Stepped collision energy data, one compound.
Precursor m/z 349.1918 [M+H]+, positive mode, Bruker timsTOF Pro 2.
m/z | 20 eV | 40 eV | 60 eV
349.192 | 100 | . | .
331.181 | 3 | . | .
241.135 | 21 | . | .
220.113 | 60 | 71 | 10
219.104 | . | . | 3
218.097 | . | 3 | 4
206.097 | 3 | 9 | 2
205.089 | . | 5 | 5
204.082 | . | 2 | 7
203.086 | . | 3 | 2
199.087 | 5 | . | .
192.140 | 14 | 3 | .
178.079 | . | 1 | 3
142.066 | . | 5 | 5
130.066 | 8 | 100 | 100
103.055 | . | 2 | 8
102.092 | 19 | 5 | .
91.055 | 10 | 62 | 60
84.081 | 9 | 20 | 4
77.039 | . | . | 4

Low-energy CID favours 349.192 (C22H25N2O2+), whereas high-energy CID favours 130.066 (C9H8N+).
Fragments	241.135 C15H17N2O+, 192.140 C12H18NO+, 130.066 C9H8N+, 102.092 C5H12NO+, 91.055 C7H7+, 84.081 C5H10N+
Formula	C22H24N2O2
Smiles	c12ccccc1c(CC(=O)N1CCC(OCc3ccccc3)CC1)c[nH]2
